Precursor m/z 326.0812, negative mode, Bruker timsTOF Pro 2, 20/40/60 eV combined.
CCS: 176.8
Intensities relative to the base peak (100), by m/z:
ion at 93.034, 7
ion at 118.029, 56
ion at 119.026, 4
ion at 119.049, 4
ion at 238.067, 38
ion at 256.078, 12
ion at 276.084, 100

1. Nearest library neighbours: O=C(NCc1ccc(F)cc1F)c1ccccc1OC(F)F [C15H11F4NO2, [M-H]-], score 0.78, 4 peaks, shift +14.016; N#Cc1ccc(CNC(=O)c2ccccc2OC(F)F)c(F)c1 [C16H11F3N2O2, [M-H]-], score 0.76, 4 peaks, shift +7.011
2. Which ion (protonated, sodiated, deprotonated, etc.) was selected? [M-H]-
3. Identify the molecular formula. C16H13F4NO2
4. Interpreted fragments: 276.084 C15H12F2NO2-; 256.078 C15H11FNO2-; 238.067 C15H9FNO-; 118.029 C7H4NO-; 93.034 C6H5O-
5. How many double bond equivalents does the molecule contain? 9
6. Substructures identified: amide, benzene ring, aryl fluoride
7. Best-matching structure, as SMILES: CC(NC(=O)c1ccccc1OC(F)F)c1ccc(F)cc1F
